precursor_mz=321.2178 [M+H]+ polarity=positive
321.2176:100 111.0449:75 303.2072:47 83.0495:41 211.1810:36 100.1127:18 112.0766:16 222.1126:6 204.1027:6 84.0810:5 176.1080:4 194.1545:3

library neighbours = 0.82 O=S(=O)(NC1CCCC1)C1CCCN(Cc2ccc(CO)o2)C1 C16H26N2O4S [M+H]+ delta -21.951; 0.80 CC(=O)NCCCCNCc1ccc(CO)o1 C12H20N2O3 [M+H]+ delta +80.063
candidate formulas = C18H28N2O3 (+1.7 ppm), C16H33O4P (-3.5 ppm), C11H25FN8O2 (+6.5 ppm), C18H28F4 (-6.8 ppm); 15 CHNOPSFCl formulas within 10 ppm
formula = C18H28N2O3
fragments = 303.2072 C18H27N2O2+, 222.1126 C12H16NO3+, 211.1810 C12H23N2O+, 204.1027 C12H14NO2+, 112.0766 C6H10NO+, 111.0449 C6H7O2+, 100.1127 C6H14N+, 83.0495 C5H7O+
rdbe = 6
smiles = O=C(C1CCN(Cc2ccc(CO)o2)CC1)N1CCCCCC1
instrument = Bruker timsTOF Pro 2
collision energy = 20/40/60 eV combined
ccs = 178.9
